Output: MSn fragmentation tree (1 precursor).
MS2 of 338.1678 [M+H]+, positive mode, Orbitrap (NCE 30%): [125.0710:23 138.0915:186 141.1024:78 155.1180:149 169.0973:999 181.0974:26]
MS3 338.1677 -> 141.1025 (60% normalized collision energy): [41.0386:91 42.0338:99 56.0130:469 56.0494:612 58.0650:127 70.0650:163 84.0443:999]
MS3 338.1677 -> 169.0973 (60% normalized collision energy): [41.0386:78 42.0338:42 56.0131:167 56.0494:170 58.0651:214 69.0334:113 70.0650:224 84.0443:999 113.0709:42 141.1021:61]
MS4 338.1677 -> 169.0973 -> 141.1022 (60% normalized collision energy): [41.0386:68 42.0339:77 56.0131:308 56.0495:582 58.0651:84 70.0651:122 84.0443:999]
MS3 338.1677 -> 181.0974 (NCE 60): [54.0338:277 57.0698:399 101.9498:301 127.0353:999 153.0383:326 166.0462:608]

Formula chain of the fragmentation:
C17H22F2N3O2+ -(C10H9F2NO)-> C7H13N2O+
C17H22F2N3O2+ -(C9H9F2N)-> C8H13N2O2+ -(CO)-> C7H13N2O+
C17H22F2N3O2+ -(C8H9F2N)-> C9H13N2O2+
{"formula": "C17H21F2N3O2", "smiles": "CC1(C)NC(=O)N(CCCN2CCCc3cc(F)cc(F)c32)C1=O"}
